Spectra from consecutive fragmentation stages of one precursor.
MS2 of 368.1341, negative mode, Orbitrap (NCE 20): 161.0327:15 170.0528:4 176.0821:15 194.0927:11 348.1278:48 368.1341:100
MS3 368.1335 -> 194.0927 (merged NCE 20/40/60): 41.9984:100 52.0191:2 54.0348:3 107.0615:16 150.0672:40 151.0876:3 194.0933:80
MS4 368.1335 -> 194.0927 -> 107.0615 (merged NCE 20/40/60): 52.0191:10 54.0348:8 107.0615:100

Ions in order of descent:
C16H17F3N5O2- -(C7H5F3N2)-> C9H12N3O2- -(C3H5NO2)-> C6H7N2-
Q: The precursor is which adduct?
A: [M-H]-
Q: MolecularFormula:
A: C16H18F3N5O2
Q: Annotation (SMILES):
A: CC1Cc2c(C(=O)N3CCc4[nH]nc(C(F)(F)F)c4C3)n[nH]c2C(C)O1
